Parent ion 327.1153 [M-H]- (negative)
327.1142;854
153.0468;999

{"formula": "C18H17FN2O3", "groups": "amide; benzene ring; aryl fluoride", "smiles": "NC(=O)c1ccc(NC(=O)CC2OCCc3ccccc32)cc1F", "instrument": "Bruker timsTOF Pro 2", "collision_energy": "20 eV", "ccs": "200.2"}
